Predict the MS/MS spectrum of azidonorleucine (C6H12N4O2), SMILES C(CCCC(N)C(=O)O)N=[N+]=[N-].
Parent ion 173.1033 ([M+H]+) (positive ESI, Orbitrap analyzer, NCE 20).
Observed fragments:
55.0541 , 18.7
56.0493 , 40.6
57.0446 , 2.2
67.0541 , 3.4
68.0493 , 3.5
70.0649 , 100.0
72.0806 , 8.7
82.0649 , 25.5
84.0806 , 8.9
99.0915 , 8.8
100.0756 , 5.6
